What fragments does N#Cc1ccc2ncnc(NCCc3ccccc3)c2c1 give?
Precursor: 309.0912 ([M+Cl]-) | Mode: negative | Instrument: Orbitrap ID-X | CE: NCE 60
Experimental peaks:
142.041[95] = C8H4N3-, 169.052[100] = C9H5N4-, 182.060[45] = C10H6N4-
